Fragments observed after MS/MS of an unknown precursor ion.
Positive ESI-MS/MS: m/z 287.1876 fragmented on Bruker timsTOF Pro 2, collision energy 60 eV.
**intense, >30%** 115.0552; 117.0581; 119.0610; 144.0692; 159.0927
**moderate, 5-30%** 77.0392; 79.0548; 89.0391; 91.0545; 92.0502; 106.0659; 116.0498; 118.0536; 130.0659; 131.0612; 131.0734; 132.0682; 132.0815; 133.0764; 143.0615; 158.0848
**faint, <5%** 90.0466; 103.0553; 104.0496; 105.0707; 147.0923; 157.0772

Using [M+H]+, the arithmetic 287.1876 - 1.0073 gives 286.1803 Da for M.
10 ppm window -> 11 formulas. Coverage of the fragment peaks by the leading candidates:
C13H23FN4O2 -0.6 ppm, 27%
C14H27N2O2P -2.4 ppm, 27%
C16H22N4O +3.4 ppm, 98%
C13H26N4OS -8.4 ppm, 17%
C9H19FN10 +8.8 ppm, 83%
Scoring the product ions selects C16H22N4O (mass error +3.4 ppm, RDBE 8).
Subformula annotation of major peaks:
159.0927 C10H11N2+, loss of C6H12N2O
144.0692 C9H8N2+, loss of C7H15N2O
131.0612 C8H7N2+, loss of C8H16N2O
130.0659 C9H8N+, loss of C7H15N3O
119.0610 C7H7N2+, loss of C9H16N2O
118.0536 C7H6N2+, loss of C9H17N2O
77.0392 C6H5+, loss of C10H18N4O; phenyl
Cleaved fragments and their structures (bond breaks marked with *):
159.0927 *CCc1nn(C)c2ccccc12
144.0692 *Cc1nn(C)c2ccccc12
131.0612 *c1nn(C)c2ccccc12
119.0610 *c1nn(*)c2ccccc12
Identification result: 1-cyclopentyl-3-[2-(1-methyl-1H-indazol-3-yl)ethyl]urea (C16H22N4O) with SMILES Cn1nc(CCNC(=O)NC2CCCC2)c2ccccc21.
